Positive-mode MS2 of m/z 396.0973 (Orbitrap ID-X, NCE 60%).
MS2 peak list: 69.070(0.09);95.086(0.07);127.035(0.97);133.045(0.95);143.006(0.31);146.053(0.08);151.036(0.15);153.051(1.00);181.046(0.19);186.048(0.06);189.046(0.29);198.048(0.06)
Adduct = [M+H]+
Formula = C20H17ClF3NO2
Smiles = O=C(NC1CCOC1c1ccc(Cl)c(F)c1)C1CC1c1c(F)cccc1F
